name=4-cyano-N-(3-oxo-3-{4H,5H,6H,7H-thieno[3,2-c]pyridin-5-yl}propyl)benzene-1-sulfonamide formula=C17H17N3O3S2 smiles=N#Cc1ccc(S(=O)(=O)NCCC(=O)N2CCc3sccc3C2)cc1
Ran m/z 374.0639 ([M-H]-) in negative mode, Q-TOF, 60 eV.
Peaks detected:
Major:
117.0452
Moderate:
82.9945 [C4H3S-], 102.0343 [C7H4N-], 109.0113 [C6H5S-], 111.0265 [C6H7S-], 118.0292, 123.0139, 138.0375 [C7H8NS-]
Minor:
90.0340, 104.0497 [C7H6N-], 115.0314, 122.0063 [C6H4NS-], 136.0218 [C7H6NS-], 137.0297, 180.0484 [C9H10NOS-], 181.0066 [C7H5N2O2S-]
Ion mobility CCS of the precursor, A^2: 185.9
